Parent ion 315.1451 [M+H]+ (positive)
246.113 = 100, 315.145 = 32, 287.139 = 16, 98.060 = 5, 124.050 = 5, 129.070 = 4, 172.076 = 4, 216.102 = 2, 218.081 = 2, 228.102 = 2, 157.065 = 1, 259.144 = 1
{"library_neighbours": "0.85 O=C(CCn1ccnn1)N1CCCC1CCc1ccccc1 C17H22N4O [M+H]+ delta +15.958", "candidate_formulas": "C16H18N4O3 (-0.2 ppm), C14H20F2N4S (+0.5 ppm), C16H26O2S2 (+1.3 ppm), C13H24F2O4S (+4.7 ppm); 21 CHNOPSFCl formulas within 5 ppm", "formula": "C16H18N4O3", "precursor_ion": "C16H19N4O3+", "fragments": "246.113 C14H16NO3+, 124.050 C5H6N3O+, 98.060 C5H8NO+", "rdbe": "10", "groups": "carboxylic acid, amide, benzene ring, pyrrolidine", "smiles": "O=C(O)C1CN(C(=O)CCn2ccnn2)CC1c1ccccc1", "instrument": "Orbitrap ID-X", "collision_energy": "15% (normalized)"}
